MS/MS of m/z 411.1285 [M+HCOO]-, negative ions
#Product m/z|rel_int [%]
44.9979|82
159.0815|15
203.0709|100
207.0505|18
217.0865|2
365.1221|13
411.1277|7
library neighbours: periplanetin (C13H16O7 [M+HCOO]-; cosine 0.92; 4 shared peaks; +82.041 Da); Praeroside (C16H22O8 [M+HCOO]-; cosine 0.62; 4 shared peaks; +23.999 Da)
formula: C18H22O8
fragments: 365.1221 C18H21O8-, 207.0505 C7H11O7-, 203.0709 C12H11O3-, 159.0815 C11H11O-, 44.9979 CHO2-
neutral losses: CH2O2 (formic acid from the adduct) to 365.1221
rdbe: 8
class: Carbohydrates and carbohydrate conjugates
smiles: C=C(C)C1Cc2cc(C(=O)OC3OC(CO)C(O)C(O)C3O)ccc2O1
instrument: Orbitrap ID-X
collision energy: NCE 15/20/60 merged
